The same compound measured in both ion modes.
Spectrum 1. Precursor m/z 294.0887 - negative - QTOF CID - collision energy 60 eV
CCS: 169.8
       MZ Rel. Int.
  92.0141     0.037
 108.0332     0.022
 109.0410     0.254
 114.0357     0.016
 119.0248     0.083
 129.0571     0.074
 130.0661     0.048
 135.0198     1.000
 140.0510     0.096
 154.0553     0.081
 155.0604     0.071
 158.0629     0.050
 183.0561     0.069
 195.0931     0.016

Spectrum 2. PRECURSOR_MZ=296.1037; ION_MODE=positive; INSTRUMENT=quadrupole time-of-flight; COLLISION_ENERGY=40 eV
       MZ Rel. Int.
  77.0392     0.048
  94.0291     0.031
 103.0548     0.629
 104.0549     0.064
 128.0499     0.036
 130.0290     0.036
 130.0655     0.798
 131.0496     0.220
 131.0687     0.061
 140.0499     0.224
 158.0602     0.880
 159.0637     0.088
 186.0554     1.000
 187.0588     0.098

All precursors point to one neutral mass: 295.0960 from 294.0887 as [M-H]-, 295.0964 from 296.1037 as [M+H]+.
What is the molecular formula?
C16H13N3O3
Give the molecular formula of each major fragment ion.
from the [M+H]+ precursor, 186.0554 C11H8NO2+, 158.0602 C10H8NO+, 140.0499 C10H6N+, 130.0655 C9H8N+, 77.0392 C6H5+
Please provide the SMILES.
Cc1nc(-c2ccco2)ccc1C(=O)Nc1ncccc1O
